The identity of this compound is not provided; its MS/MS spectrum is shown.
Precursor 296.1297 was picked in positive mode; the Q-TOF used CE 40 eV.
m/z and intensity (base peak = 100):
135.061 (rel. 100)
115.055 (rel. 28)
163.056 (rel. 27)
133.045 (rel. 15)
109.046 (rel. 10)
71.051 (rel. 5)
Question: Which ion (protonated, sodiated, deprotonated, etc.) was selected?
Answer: [M+H]+
Question: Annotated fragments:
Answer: 163.056 C10H8FO+; 135.061 C9H8F+; 133.045 C9H6F+; 109.046 C7H6F+; 71.051 C4H7O+
Question: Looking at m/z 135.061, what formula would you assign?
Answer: C9H8F+
Question: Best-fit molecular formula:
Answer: C15H18FNO4
Question: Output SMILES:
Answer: O=C(O)C(CNC(=O)C1CCCO1)Cc1cccc(F)c1
